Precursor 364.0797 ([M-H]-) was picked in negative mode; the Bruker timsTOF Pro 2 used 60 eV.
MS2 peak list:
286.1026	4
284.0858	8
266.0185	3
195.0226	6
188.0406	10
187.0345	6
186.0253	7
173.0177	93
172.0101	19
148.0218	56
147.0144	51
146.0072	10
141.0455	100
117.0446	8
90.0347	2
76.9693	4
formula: C16H19N3O3S2
smiles: n1c(-c2ccc(NS(C)(=O)=O)cc2)csc1CCN1CCCC1=O
